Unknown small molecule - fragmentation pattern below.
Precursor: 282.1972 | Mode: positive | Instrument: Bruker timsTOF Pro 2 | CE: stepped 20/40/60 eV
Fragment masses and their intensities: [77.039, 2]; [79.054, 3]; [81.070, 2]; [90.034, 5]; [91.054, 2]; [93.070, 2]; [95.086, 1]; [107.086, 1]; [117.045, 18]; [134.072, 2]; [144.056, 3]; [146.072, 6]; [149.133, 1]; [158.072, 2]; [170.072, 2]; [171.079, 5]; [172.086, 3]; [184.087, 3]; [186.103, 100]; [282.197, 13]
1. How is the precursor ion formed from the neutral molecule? [M+H-H2O]+
2. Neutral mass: 299.1998
3. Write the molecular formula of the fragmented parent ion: C18H24N3+
4. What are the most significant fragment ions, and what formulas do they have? 186.103 C11H12N3+, 146.072 C8H8N3+, 117.045 C7H5N2+
5. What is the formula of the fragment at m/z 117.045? C7H5N2+
6. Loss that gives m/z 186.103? C7H12
7. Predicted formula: C18H25N3O
8. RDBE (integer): 8
9. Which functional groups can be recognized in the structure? alcohol, aniline nitrogen, nitrile, pyridine, pyrrolidine
10. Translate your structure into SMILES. Cc1ccc(N2CCCC2C2CCCCC2(C)O)nc1C#N
